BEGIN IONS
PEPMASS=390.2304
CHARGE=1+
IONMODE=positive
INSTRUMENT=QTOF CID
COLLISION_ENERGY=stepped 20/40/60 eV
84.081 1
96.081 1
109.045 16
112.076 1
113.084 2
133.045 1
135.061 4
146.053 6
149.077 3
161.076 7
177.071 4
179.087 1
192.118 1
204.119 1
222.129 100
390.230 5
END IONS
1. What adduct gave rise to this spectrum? [M+H]+
2. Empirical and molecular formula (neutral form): C20H28FN5O2
3. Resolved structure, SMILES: OCC1(Cc2ccc(F)cc2)CCN(Cc2nnnn2CC2CCOCC2)C1
